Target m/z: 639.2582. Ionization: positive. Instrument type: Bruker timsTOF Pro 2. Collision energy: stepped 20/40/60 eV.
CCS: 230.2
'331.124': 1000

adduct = [2M+Na]+
formula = C16H18F2N2O2
